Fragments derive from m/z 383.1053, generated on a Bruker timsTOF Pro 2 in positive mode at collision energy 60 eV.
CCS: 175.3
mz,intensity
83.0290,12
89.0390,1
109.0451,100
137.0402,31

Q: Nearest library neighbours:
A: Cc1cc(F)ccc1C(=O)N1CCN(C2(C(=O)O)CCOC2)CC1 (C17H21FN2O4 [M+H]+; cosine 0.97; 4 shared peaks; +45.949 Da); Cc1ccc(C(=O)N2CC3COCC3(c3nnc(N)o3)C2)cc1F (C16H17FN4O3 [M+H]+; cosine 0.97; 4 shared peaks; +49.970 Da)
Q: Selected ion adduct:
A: [M+H]+
Q: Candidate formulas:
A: C15H18F4N2O3S (+1.6 ppm), C19H21F2O2PS (+3.2 ppm), C10H25ClFN4O4PS (-6.9 ppm), C21H16F2N2OS (+7.5 ppm); 172 CHNOPSFCl formulas within 10 ppm
Q: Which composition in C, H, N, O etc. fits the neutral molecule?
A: C15H18F4N2O3S
Q: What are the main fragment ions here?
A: 137.0402 C8H6FO+; 109.0451 C7H6F+
Q: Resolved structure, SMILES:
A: Cc1c(F)cccc1C(=O)N1CC(C(F)(F)F)C(S(=O)(=O)N(C)C)C1
